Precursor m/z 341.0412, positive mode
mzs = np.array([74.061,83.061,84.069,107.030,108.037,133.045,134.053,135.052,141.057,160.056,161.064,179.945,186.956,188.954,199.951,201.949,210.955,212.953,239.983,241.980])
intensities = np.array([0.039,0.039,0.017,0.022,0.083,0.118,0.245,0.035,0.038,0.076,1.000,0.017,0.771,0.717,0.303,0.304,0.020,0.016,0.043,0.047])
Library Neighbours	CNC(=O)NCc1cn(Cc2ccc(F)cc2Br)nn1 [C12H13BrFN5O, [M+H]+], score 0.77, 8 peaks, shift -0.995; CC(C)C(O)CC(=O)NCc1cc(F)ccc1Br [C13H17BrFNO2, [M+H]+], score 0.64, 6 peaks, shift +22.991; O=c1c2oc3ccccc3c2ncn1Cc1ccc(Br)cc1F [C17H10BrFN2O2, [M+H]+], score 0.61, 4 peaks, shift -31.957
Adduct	[M+H]+
Formula	C13H14BrFN4O
Groups	amide; benzene ring; aryl fluoride; aryl bromide
Smiles	CC(=O)N(C)Cc1cn(Cc2cc(Br)ccc2F)nn1
Instrument	Bruker timsTOF Pro 2
Collision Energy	40 eV
Ccs	169.5
